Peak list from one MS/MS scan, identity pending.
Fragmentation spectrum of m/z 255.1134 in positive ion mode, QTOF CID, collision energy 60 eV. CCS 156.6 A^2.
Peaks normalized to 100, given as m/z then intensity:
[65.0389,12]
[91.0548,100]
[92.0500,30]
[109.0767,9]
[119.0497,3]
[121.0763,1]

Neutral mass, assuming [M+H]+: 255.1134 - 1.0073 = 254.1061 Da.
A 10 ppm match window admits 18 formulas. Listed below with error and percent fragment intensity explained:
C8H14N8S -0.4 ppm, 100%
C12H15FN2O3 -2.2 ppm, 100%
C15H14N2O2 +2.3 ppm, 100%
C10H15ClN6 +5.7 ppm, 100%
Coverage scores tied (C15H14N2O2, C8H14N8S); formula set to C15H14N2O2 (+2.3 ppm, RDBE 10).
Diagnostic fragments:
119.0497 C8H7O+, loss of C7H8N2O
109.0767 C6H9N2+, loss of C9H6O2
92.0500 C6H6N+, loss of C9H9NO2
91.0548 C7H7+, loss of C8H8N2O2; benzyl/tropylium
65.0389 C5H5+, loss of C10H10N2O2
Fragment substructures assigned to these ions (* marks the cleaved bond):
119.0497 *C1COc2ccccc21
109.0767 *Nc1cccc(C)n1
92.0500 *c1cccc(C)n1
Our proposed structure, Cc1cccc(NC(=O)C2COc3ccccc32)n1, matches the formula C15H14N2O2.
